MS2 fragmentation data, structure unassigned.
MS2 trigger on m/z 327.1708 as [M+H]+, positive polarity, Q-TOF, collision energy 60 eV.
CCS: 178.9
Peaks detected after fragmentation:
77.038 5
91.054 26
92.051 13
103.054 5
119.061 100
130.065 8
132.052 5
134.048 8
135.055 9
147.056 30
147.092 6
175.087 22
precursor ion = C19H23N2O3+
diagnostic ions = 77.038 = phenyl
formula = C19H22N2O3
rdbe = 10
smiles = CCn1c(=O)n(CC(O)COc2cccc(C)c2)c2ccccc21
name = 1-ethyl-3-[2-hydroxy-3-(3-methylphenoxy)propyl]-2,3-dihydro-1H-1,3-benzodiazol-2-one
